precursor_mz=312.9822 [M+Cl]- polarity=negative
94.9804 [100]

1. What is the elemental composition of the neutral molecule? C6H14O8S2
2. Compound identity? Treosulfan
3. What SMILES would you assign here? CS(=O)(=O)OCC(O)C(O)COS(C)(=O)=O
4. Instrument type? Orbitrap ID-X
5. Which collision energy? NCE 20%
